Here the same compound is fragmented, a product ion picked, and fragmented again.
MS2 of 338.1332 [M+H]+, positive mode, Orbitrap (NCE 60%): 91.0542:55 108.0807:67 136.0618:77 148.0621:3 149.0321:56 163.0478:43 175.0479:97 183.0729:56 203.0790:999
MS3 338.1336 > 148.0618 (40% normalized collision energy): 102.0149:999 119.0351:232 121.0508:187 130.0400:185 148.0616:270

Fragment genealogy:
C14H15F3N7+ -(C8H9F3N2)-> C6H6N5+
Formula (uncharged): C14H14F3N7. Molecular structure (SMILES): FC(F)(F)c1nc(CNc2ncnc3nc[nH]c23)c2n1CCCC2.
